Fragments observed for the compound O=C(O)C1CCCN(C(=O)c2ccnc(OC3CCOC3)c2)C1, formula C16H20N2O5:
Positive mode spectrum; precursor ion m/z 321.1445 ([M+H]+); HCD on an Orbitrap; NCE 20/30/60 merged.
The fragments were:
56.0492: 7 C3H6N+ | 67.0175: 4 C4H3O+ | 70.0284: 4 C3H4NO+ |
71.0490: 20 C4H7O+ | 84.0805: 4 C5H10N+ | 94.0284: 29 C5H4NO+ |
112.0390: 3 C5H6NO2+ | 122.0234: 68 C6H4NO2+ | 205.0971: 33 C11H13N2O2+ |
233.0921: 42 C12H13N2O3+ | 251.1027: 100 C12H15N2O4+ | 321.1444: 37 C16H21N2O5+
